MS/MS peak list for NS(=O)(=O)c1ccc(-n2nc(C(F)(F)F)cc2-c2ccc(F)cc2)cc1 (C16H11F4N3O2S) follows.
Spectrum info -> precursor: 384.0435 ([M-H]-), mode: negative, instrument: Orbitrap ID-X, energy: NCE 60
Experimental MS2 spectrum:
68.9957:100 = CF3-;159.0365:29 = C9H4FN2-;280.0686:27;229.0391:23 = C10H5F4N2-;251.0860:19;77.9655:17 = NO2S-;253.0578:16;139.0303:15 = C9H3N2-;79.9811:14 = H2NO2S-;179.0427:13;260.0624:10;130.0538:10;61.9705:9 = NOS-;88.0004:7;225.0713:5;233.0516:5 = C15H6FN2-
